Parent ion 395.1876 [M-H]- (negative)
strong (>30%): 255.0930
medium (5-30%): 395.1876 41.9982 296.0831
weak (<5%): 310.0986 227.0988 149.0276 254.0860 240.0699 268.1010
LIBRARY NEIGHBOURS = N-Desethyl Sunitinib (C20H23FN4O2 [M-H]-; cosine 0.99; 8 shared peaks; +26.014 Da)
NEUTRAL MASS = 396.1962
CANDIDATE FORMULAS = C16H30ClFN4O4 (+2.3 ppm), C14H26F6N4O2 (-2.8 ppm), C22H25FN4O2 (-3.2 ppm); 42 CHNOPSFCl formulas within 5 ppm
FORMULA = C22H25FN4O2
FRAGMENTS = 41.9982 CNO-
DIAGNOSTIC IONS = 41.9982 = cyanate
NAME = Toceranib
SMILES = Cc1[nH]c(C=C2C(=O)Nc3ccc(F)cc32)c(C)c1C(=O)NCCN1CCCC1
INSTRUMENT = Orbitrap ID-X
COLLISION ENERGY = NCE 45%
